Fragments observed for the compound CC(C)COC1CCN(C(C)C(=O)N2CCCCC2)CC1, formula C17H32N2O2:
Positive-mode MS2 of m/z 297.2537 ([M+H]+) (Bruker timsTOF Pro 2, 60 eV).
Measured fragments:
intense: 110.0971 128.1079. moderate: 68.0498 71.0492 79.0542 81.0700 82.0657 84.0811 98.0970 112.1127 184.1695. faint: 108.0823.
CCS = 179.6
